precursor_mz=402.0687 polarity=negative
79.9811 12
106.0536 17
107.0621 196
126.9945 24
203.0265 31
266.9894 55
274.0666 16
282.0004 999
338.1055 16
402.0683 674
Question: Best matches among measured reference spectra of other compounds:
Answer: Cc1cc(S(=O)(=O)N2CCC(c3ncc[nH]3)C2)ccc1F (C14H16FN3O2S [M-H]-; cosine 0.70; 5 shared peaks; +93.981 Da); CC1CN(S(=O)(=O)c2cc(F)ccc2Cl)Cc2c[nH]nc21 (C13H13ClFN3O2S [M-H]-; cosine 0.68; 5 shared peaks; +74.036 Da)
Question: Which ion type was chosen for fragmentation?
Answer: [M-H]-
Question: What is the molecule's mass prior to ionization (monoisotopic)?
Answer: 403.0757
Question: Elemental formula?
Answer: C19H18ClN3O3S
Question: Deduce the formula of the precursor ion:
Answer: C19H17ClN3O3S-
Question: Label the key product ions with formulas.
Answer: 282.0004 C12H9ClNO3S-, 266.9894 C12H8ClO3S-, 107.0621 C6H7N2-
Question: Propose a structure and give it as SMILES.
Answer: c1(Oc2ccccc2Cl)ccc(S(=O)(=O)N2CCCC2c2ncc[nH]2)cc1
Question: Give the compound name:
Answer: 2-{1-[4-(2-chlorophenoxy)benzenesulfonyl]pyrrolidin-2-yl}-1H-imidazole
Question: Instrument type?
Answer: Bruker timsTOF Pro 2
Question: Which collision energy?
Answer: stepped 20/40/60 eV
Question: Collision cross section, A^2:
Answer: 187.7
